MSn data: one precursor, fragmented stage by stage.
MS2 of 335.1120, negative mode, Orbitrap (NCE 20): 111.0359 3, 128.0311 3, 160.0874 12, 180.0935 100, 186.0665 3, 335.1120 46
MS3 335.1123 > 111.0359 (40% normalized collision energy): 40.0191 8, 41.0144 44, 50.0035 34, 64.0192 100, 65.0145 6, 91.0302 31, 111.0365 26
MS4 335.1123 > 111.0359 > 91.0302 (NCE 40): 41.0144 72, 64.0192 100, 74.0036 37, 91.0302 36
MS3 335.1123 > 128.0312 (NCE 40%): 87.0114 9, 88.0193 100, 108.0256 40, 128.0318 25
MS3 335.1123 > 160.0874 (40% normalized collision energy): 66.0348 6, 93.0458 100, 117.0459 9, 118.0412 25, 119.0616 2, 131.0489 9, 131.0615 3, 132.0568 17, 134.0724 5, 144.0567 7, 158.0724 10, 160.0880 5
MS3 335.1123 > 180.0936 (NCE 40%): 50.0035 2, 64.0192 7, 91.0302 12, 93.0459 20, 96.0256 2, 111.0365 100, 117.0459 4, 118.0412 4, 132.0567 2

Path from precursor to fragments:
C16H14F3N4O- -(C11H10F2N2O)-> C5H4FN2- -(FH)-> C5H3N2-
C16H14F3N4O- -(C10H10FN3O)-> C6H4F2N-
C16H14F3N4O- -(C7H4F3NO)-> C9H10N3-
C16H14F3N4O- -(C7H3F2NO)-> C9H11FN3-
adduct	[M-H]-
formula	C16H15F3N4O
smiles	O=C(Nc1cc(F)cc(F)c1)N1CCN(c2ncccc2F)CC1
